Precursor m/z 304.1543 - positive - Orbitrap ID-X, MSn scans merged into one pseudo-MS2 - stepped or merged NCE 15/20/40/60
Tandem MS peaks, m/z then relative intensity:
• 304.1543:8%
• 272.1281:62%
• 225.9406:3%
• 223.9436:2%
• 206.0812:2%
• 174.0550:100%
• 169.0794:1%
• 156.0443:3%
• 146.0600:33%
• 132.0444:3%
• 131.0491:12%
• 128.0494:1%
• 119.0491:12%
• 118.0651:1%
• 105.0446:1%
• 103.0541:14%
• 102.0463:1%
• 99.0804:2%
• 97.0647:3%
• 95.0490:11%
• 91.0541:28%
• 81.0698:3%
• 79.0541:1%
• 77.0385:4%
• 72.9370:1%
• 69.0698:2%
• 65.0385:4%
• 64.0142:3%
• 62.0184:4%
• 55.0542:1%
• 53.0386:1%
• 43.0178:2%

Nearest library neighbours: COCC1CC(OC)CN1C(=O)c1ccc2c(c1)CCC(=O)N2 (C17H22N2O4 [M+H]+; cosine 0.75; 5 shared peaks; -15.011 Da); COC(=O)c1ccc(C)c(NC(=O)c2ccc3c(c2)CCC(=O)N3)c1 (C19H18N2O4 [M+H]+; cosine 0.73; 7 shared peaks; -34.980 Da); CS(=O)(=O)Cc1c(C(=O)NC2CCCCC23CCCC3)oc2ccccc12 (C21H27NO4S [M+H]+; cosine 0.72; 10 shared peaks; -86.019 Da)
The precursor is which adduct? [M+H]+
Candidate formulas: C17H21NO4 (-0.1 ppm), C12H22ClN5O2 (+2.7 ppm), C11H22N5O3P (+3.3 ppm); 14 CHNOPSFCl formulas within 5 ppm
So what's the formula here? C17H21NO4
Parent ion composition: C17H22NO4+
Are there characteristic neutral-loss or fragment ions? 77.0385 = phenyl
Can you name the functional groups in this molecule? amide, methoxy, benzene ring, furan
Write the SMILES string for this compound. COCc1c(C(=O)NC2(C)CCOCC2)oc2ccccc12
